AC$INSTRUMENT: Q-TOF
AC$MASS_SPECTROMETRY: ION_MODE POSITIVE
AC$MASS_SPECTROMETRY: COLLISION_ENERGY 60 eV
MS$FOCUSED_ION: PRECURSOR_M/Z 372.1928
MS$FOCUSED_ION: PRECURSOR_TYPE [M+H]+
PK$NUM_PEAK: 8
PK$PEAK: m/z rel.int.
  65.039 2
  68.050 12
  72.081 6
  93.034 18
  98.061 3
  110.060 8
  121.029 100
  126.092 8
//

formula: C20H25N3O4
groups: amide; benzene ring; pyrrolidine
smiles: Cc1noc(C)c1COc1ccc(C(=O)NCCC(=O)N2CCCC2)cc1
